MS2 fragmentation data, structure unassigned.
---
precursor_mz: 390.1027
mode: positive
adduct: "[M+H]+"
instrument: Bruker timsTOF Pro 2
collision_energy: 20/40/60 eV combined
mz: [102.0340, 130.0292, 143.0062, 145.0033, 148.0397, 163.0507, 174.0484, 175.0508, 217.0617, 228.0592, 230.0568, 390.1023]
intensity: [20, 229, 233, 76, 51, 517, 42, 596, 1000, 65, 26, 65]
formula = C19H17ClFN3O3
groups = amide; benzene ring; aryl fluoride; aryl chloride
smiles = CN(Cc1c(F)cccc1Cl)C(=O)CCn1[nH]c(=O)c2ccccc2c1=O
